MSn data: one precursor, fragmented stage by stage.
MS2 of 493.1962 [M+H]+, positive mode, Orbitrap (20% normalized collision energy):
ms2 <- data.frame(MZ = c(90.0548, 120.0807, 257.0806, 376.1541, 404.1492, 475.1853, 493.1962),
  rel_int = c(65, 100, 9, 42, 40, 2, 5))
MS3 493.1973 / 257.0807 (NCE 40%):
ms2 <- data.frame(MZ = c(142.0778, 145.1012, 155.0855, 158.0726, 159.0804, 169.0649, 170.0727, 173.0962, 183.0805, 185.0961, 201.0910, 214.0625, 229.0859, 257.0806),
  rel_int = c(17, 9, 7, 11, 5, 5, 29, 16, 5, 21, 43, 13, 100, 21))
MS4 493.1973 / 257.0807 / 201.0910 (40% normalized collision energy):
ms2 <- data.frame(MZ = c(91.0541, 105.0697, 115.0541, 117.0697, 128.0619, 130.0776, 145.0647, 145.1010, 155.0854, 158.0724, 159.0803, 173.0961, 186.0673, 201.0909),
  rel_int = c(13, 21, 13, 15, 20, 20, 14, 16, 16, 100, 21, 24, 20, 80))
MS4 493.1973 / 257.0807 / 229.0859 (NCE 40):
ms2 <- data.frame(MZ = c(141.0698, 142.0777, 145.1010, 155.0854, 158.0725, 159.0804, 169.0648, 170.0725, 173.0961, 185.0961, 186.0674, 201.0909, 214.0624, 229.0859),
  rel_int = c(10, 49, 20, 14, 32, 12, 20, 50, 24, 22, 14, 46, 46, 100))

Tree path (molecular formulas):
C27H29N2O7+, minus C12H16N2O3 gives C15H13O4+, minus C2O2 gives C13H13O2+
C27H29N2O7+, minus C12H16N2O3 gives C15H13O4+, minus CO gives C14H13O3+
formula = C27H28N2O7
smiles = Cc1cc(OCC(=O)NC(Cc2ccccc2)C(=O)NCCC(=O)O)c2c3c(c(=O)oc2c1)CCC3
name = EiM07-17368
